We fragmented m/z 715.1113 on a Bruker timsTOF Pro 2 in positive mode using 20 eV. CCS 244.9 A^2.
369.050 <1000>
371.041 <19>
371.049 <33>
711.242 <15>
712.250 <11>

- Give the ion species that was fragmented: [2M+Na]+
- Neutral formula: C14H13F3N2O3S
- Sum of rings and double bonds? 8
